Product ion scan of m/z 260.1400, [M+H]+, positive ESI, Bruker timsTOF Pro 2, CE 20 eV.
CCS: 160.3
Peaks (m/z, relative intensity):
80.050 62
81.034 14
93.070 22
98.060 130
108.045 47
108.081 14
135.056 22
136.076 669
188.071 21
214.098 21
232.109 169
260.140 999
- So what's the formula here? C14H17N3O2
- Deduced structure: CCOc1cccc(Cn2cnc(CC)cc2=O)n1
- State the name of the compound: 3-[(6-ethoxypyridin-2-yl)methyl]-6-ethyl-3,4-dihydropyrimidin-4-one
